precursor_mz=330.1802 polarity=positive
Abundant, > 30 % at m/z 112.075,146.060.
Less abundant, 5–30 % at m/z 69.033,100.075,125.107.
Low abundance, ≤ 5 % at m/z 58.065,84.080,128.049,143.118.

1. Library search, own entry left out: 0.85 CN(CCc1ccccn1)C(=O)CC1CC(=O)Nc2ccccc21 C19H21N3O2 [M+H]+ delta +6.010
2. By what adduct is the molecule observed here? [M+H]+
3. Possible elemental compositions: C10H27N5O5S (-1.1 ppm), C15H27ClF3NO (-1.2 ppm), C11H28FN5OS2 (+3.0 ppm), C18H23N3O3 (-3.1 ppm), C11H28N3O6P (+4.1 ppm); 16 CHNOPSFCl formulas within 5 ppm
4. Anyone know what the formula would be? C18H23N3O3
5. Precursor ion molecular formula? C18H24N3O3+
6. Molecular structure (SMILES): CN(CCN1CCCC1=O)C(=O)CC1CC(=O)Nc2ccccc21
7. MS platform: Orbitrap ID-X
8. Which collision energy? 60% (normalized)
